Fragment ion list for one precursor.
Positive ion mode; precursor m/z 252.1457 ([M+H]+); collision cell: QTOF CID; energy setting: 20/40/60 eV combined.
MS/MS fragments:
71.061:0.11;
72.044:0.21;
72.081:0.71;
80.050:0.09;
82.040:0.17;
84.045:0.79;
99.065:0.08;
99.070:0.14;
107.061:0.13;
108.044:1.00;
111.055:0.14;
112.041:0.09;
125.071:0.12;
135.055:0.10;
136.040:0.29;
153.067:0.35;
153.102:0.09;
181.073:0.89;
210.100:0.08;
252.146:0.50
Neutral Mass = 251.1382
Precursor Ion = C11H18N5O2+
Fragments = 181.073 C7H9N4O2+, 108.044 C6H6NO+, 84.045 C4H6NO+
Formula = C11H17N5O2
Rdbe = 6
Groups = amide, lactam
Smiles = CC(C)N1CC(C(=O)NCc2c[nH]nn2)CC1=O
